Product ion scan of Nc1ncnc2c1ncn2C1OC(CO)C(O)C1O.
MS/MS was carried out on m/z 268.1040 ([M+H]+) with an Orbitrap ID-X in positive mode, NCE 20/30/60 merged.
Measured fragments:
136.0616	100	C5H6N5+
268.1037	8	C10H14N5O4+
119.0355	5	C5H3N4+
137.0461	4
94.0401	2
